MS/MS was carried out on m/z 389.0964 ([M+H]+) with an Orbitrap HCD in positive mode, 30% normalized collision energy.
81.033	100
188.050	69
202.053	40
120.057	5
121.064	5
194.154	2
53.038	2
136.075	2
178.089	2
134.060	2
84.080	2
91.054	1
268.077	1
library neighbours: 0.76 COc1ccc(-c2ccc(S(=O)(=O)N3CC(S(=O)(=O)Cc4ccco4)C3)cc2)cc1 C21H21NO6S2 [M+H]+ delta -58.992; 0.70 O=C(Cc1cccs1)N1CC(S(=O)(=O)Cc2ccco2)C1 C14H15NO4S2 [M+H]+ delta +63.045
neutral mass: 388.0893
formula: C19H17FN2O4S
precursor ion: C19H18FN2O4S+
smiles: c1ccoc1CS(=O)(=O)C1CN(C(=O)c2cc(-c3ccc(F)cc3)c[nH]2)C1
